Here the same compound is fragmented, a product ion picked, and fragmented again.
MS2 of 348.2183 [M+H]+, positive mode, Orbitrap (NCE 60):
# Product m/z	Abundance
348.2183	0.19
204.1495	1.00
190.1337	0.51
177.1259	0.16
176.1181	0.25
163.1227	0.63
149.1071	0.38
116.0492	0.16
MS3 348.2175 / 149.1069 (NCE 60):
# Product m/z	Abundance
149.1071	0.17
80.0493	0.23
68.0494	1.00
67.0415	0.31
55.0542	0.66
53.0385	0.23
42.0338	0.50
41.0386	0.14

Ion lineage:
C21H26N5+, minus C12H13N3 gives C9H13N2+
Q: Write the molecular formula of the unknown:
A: C21H25N5
Q: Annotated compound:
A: 4-{[4-(2-cyclopropyl-5,6-dimethylpyrimidin-4-yl)piperazin-1-yl]methyl}benzonitrile
Q: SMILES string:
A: c1cc(C#N)ccc1CN1CCN(c2nc(C3CC3)nc(C)c2C)CC1
